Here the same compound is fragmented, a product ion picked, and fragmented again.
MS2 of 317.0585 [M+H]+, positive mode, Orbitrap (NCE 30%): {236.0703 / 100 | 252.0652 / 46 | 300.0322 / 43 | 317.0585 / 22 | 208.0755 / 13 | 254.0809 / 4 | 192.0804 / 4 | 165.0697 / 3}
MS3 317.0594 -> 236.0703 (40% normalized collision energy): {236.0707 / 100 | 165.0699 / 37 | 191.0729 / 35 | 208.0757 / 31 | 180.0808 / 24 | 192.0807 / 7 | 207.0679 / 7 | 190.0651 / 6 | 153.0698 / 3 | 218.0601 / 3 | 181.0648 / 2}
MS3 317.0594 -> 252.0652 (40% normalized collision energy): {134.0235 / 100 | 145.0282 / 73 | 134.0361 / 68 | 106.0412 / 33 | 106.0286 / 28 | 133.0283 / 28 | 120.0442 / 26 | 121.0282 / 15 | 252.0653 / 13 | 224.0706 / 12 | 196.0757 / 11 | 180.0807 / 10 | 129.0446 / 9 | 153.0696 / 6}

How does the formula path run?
C15H13N2O4S+ -(H3NO2S)-> C15H10NO2+
- Formula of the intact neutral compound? C15H12N2O4S
- Identify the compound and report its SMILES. NS(=O)(=O)c1ccc(Nc2cc(=O)oc3ccccc23)cc1
